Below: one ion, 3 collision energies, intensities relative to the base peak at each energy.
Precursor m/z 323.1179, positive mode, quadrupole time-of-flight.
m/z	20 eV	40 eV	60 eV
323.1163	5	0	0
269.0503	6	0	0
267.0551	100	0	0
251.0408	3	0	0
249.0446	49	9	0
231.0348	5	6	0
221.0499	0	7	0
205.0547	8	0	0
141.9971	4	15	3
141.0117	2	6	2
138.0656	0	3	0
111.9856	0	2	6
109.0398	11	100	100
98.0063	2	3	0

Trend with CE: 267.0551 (C10H11N4O3S+) dominant early, 109.0398 (C5H5N2O+) dominant late.
Adduct	[M+H]+
Formula	C14H18N4O3S
Smiles	Cc1cc(C(=O)NCc2nc(C(=O)O)cs2)nn1C(C)(C)C
